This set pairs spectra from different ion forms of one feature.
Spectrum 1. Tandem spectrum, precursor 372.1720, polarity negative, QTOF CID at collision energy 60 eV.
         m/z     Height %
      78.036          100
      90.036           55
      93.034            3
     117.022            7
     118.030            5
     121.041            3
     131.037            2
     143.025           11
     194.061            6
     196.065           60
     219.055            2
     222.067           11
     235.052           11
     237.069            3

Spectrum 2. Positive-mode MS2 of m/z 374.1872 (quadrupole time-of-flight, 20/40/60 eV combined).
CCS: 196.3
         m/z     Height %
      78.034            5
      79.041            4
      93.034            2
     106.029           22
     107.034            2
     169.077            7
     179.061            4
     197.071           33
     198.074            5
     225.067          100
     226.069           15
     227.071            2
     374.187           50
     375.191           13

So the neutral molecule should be 373.1793 from 372.1720 as [M-H]-, 373.1799 from 374.1872 as [M+H]+.
{"formula": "C23H23N3O2", "fragments": "from the [M+H]+ precursor, 225.067 C13H9N2O2+; 197.071 C12H9N2O+; 169.077 C11H9N2+; 106.029 C6H4NO+; 78.034 C5H4N+", "smiles": "CCCCN(C(=O)c1cccc(NC(=O)c2ccncc2)c1)c1ccccc1"}
